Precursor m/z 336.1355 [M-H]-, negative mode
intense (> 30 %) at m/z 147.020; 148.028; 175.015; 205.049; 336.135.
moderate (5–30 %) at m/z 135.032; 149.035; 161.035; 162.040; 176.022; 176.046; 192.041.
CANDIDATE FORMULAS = C19H19N3O3 (+0.4 ppm), C19H19F4N (-7.7 ppm), C14H25F2N3S2 (-9.0 ppm); 51 CHNOPSFCl formulas within 10 ppm
FORMULA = C19H19N3O3
FRAGMENTS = 205.049 C9H7N3O3-; 176.046 C8H6N3O2-; 176.022 C8H4N2O3-; 175.015 C8H3N2O3-; 161.035 C8H5N2O2-; 149.035 C7H5N2O2-; 148.028 C7H4N2O2-; 147.020 C7H3N2O2-
SMILES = Cc1oc2nc[nH]c(=O)c2c1C(=O)NCC1CCCc2ccccc21
NAME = 6-methyl-4-oxo-N-[(1,2,3,4-tetrahydronaphthalen-1-yl)methyl]-3H,4H-furo[2,3-d]pyrimidine-5-carboxamide
INSTRUMENT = Bruker timsTOF Pro 2
COLLISION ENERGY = 40 eV
CCS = 183.2
